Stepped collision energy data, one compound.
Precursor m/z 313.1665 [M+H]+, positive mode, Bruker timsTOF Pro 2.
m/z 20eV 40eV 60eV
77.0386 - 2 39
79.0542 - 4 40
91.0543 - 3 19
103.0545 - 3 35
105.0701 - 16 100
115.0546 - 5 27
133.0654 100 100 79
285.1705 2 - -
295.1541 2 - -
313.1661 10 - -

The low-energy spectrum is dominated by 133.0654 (C9H9O+), the high-energy spectrum by 105.0701 (C8H9+).
Fragment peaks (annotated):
133.0654 C9H9O+, 115.0546 C9H7+, 105.0701 C8H9+, 103.0545 C8H7+, 91.0543 C7H7+, 79.0542 C6H7+, 77.0386 C6H5+
Elemental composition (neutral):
C17H20N4O2
Elucidated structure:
O=C(C1OCCc2ccccc21)N1CCCCC1c1nc[nH]n1
